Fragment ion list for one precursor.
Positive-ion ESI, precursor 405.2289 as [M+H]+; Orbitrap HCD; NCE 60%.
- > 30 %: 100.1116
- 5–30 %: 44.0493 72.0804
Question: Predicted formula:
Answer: C24H28N4O2
Question: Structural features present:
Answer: ketone, methoxy, tertiary amine, benzene ring, imidazole
Question: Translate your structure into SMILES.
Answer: CCN(CC)CCn1c2ccccc2n2c(C(C)=O)c(-c3ccc(OC)cc3)nc12
